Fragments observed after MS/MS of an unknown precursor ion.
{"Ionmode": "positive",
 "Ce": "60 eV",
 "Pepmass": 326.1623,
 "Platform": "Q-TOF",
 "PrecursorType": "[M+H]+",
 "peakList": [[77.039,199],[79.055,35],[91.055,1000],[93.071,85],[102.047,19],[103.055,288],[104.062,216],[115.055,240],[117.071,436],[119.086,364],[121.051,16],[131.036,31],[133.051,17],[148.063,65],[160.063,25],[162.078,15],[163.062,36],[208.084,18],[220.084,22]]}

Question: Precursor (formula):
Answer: C17H20N5O2+
Question: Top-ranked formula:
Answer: C17H19N5O2
Question: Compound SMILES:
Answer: n1cc2c(NCCc3cccc(C)c3)ncnc2n1CC(=O)OC
